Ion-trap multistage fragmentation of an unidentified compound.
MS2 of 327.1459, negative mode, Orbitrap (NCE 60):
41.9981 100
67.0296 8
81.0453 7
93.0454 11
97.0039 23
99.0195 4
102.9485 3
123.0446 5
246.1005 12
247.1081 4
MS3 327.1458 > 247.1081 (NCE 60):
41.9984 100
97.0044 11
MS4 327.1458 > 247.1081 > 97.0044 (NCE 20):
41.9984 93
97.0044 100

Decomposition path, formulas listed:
C17H19N4O3- -(C4H4N2)-> C13H15N2O3- -(C10H14O)-> C3HN2O2-
Question: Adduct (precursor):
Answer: [M-H]-
Question: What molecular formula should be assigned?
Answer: C17H20N4O3
Question: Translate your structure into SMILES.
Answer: O=C1C(Cc2cnc[nH]2)NC(=O)N1CCCc1cccc(OC)c1
